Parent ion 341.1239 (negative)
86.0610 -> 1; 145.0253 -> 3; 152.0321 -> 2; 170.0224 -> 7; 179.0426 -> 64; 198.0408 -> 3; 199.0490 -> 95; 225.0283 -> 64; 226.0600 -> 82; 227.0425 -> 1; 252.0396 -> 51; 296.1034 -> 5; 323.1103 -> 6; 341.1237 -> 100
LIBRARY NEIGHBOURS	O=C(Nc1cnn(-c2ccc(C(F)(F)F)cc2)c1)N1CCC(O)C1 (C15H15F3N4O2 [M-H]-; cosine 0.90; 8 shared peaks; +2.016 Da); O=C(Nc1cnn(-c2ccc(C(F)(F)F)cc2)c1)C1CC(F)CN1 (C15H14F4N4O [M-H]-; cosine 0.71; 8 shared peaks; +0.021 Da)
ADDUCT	[M-H]-
FORMULA	C15H17F3N4O2
PRECURSOR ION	C15H16F3N4O2-
SMILES	CC(CO)N(C)C(=O)Nc1cnn(-c2ccc(C(F)(F)F)cc2)c1
INSTRUMENT	Bruker timsTOF Pro 2
COLLISION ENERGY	20/40/60 eV combined
CCS	180.8
